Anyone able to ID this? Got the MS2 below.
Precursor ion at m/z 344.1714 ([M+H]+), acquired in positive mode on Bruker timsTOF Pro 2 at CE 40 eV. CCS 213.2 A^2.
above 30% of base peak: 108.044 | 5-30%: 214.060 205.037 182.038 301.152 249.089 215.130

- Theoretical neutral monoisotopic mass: 343.1644
- What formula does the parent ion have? C17H22N5O3+
- Annotated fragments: 215.130 C12H15N4+; 214.060 C11H8N3O2+; 108.044 C6H6NO+
- What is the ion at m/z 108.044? C6H6NO+
- Mass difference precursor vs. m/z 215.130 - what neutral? C5H7NO3
- Formula: C17H21N5O3
- Number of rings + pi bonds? 10
- Which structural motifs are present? amide, lactam, pyrazole
- Proposed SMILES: CN1C(=O)CCC(NC(=O)c2cc(C3CC3)no2)C1c1ccnn1C
